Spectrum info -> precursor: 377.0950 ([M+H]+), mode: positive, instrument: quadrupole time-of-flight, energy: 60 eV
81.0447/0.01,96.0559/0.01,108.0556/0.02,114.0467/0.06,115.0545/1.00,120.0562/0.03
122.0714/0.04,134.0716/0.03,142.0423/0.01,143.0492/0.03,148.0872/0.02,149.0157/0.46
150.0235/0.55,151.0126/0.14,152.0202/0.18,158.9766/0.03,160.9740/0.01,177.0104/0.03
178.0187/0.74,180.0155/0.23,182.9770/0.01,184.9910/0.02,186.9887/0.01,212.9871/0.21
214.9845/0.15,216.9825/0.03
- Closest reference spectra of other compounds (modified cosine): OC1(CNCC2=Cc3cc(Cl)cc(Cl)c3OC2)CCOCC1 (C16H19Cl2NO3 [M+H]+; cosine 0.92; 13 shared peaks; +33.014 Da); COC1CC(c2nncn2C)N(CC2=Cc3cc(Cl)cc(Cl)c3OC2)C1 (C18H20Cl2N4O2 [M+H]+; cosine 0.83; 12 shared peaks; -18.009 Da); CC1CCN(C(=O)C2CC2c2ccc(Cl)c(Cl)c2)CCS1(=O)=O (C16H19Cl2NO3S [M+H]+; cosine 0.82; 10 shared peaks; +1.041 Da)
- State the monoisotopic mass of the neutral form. 376.0858
- Possible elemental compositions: C16H11F3N6O2 (-4.9 ppm), C18H18Cl2N4O (+5.2 ppm), C16H14ClFN6O2 (+7.0 ppm); 162 CHNOPSFCl formulas within 10 ppm
- Elemental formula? C18H18Cl2N4O
- Precursor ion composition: C18H19Cl2N4O+
- Which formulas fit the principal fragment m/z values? 212.9871 C10H7Cl2O+; 177.0104 C10H6ClO+; 150.0235 C9H7Cl+; 149.0157 C9H6Cl+; 143.0492 C10H7O+; 122.0714 C6H8N3+
- Compound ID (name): 3-{4-[(6,8-dichloro-2H-chromen-3-yl)methyl]piperazin-1-yl}pyridazine
- Can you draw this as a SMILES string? Clc1cc(Cl)c2c(c1)C=C(CN1CCN(c3cccnn3)CC1)CO2
